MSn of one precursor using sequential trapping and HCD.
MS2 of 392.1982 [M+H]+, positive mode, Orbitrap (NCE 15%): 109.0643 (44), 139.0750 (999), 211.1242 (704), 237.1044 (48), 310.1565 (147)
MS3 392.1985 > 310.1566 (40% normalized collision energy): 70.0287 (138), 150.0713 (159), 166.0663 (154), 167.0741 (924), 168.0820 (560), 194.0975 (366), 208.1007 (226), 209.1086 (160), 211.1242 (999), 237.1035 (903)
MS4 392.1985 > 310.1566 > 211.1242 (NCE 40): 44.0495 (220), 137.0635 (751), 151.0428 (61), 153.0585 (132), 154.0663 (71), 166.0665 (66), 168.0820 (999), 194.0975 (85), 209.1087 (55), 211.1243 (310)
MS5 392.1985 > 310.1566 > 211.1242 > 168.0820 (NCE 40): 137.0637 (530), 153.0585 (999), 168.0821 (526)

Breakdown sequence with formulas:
C20H27FN3O4+ -(C5H6O)-> C15H21FN3O3+ -(C4H5NO2)-> C11H16FN2O+ -(C2H5N)-> C9H11FNO+
{"formula": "C20H26FN3O4", "smiles": "COCC(NC(=O)N1CCN(c2ccc(F)c(OC)c2)CC1)c1ccc(C)o1"}
